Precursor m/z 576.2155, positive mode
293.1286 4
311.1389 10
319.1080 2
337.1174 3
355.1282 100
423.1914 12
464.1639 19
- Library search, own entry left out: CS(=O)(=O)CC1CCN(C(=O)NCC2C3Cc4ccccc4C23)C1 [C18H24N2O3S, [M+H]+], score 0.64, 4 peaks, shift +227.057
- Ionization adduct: [M+H]+
- Exact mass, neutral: 575.2090
- Formulas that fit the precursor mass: C32H26FN7O3 (+0.2 ppm), C25H36Cl2FN5O5 (+0.8 ppm), C31H33N3O6S (-1.4 ppm), C24H44ClFNO5PS2 (+1.9 ppm), C32H26F5N5 (-4.5 ppm); 269 CHNOPSFCl formulas within 5 ppm
- Molecular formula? C31H33N3O6S
- What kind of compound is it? Benzene and substituted derivatives / Benzenesulfonamides
- Functional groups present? amide; methoxy; sulfonamide; carbamate; benzene ring; indole
- Exam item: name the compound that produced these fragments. zafirlukast
- Output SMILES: COc1cc(C(=O)NS(=O)(=O)c2ccccc2C)ccc1Cc1cn(C)c2ccc(NC(=O)OC3CCCC3)cc12
- Which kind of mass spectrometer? Orbitrap ID-X
- Which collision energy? NCE 15%
